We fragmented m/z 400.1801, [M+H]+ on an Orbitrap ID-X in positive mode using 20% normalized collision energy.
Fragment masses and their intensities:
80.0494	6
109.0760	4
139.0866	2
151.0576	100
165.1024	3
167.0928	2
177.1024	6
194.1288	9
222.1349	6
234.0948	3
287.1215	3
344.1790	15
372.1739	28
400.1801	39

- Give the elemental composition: C20H25N5O2S
- Give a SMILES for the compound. O=C1CCCN1Cc1cn(C2CN(C(=O)C3(c4cccs4)CCCC3)C2)nn1
